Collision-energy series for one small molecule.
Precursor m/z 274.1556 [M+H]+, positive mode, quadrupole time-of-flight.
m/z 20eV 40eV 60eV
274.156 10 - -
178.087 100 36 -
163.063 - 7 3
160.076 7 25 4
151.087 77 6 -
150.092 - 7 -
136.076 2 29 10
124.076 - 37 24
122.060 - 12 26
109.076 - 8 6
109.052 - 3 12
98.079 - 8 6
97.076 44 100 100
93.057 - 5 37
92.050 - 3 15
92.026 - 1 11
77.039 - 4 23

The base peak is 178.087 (C10H12NO2+) when the collision energy is low and 97.076 (C5H9N2+) when it is high.
1. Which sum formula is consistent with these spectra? C15H19N3O2
2. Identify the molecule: 3-(3,5-dimethyl-1H-pyrazol-1-yl)-N-(4-methoxyphenyl)propanamide
3. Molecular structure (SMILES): COc1ccc(NC(=O)CCn2nc(C)cc2C)cc1
